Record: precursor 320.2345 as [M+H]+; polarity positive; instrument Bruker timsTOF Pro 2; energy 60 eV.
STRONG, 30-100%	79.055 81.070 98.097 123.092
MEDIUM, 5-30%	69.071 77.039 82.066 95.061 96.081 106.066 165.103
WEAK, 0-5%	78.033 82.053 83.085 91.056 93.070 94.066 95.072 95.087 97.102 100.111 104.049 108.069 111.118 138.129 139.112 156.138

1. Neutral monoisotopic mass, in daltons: 319.2260
2. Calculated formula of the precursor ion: C18H30N3O2+
3. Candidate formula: C18H29N3O2
4. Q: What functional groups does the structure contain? amide
5. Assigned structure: Cc1nc(C2(NC(=O)C(C)CC3CCCC3)CCCCC2)no1
